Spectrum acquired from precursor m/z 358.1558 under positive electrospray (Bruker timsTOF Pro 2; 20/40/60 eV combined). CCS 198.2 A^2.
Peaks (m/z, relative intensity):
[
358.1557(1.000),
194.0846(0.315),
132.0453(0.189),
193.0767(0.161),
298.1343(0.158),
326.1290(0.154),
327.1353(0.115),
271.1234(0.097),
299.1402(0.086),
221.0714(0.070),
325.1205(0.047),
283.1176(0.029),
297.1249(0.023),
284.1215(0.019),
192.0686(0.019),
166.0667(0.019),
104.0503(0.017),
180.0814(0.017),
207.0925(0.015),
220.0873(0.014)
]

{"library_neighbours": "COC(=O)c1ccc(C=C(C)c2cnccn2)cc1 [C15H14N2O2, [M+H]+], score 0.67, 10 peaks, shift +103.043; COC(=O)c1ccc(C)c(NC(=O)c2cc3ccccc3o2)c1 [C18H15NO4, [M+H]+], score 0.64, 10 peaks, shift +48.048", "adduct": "[M+H]+", "neutral_mass": "357.1477", "formula": "C22H19N3O2", "fragments": "326.1290 C21H16N3O+, 298.1343 C20H16N3+, 194.0846 C13H10N2+, 193.0767 C13H9N2+, 132.0453 C8H6NO+", "neutral_losses": "CH4O (methanol) to 326.1290", "groups": "amide, methoxy, benzene ring, imidazole", "smiles": "COCc1cccc(NC(=O)c2ccc(-n3cnc4ccccc43)cc2)c1"}
